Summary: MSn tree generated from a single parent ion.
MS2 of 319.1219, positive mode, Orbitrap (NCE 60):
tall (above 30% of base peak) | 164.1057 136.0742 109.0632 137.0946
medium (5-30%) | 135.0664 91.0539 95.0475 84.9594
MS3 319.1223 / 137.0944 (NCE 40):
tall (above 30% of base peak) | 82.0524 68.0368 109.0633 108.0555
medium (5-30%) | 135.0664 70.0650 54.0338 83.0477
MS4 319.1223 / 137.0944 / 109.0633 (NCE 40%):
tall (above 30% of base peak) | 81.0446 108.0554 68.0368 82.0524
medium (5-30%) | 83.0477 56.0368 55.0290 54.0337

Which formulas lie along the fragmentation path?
C15H19N4O2S+, minus C8H8NO2S gives C7H11N3+, minus C2H4 gives C5H7N3+
{"adduct": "[M+H]+", "formula": "C15H18N4O2S", "smiles": "O=S(=O)(Cc1ccccc1)Nc1cnc(N2CCCC2)nc1"}
